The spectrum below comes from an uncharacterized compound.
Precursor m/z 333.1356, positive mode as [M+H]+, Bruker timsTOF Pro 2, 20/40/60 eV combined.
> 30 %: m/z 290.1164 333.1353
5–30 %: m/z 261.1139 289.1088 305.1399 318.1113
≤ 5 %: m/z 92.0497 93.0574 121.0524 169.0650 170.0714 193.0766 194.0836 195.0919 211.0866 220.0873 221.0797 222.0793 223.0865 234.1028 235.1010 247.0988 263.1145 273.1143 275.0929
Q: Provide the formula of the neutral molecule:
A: C19H16N4O2
Q: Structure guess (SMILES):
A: COc1cc2nc(-c3ccc(Oc4cnccn4)cc3)[nH]c2cc1C
